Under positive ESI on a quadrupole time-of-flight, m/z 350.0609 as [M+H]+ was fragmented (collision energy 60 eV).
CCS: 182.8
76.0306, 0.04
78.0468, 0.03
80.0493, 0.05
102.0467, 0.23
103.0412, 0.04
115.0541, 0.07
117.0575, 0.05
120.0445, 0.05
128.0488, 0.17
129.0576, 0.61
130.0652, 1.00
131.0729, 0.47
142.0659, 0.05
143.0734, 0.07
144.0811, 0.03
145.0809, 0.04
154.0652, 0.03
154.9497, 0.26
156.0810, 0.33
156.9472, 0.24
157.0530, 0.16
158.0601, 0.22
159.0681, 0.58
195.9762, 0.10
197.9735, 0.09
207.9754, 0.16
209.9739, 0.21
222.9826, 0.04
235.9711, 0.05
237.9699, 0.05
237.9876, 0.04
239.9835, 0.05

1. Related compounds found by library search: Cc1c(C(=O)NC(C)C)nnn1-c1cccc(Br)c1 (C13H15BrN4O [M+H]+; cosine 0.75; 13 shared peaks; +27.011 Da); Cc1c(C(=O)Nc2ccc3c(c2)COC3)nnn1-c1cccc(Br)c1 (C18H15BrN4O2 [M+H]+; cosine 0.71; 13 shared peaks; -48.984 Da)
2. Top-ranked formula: C14H16BrN5O
3. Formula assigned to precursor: C14H17BrN5O+
4. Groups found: amide; secondary amine; benzene ring; piperazine; aryl bromide
5. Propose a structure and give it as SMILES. Cc1c(C(=O)N2CCNCC2)nnn1-c1cccc(Br)c1
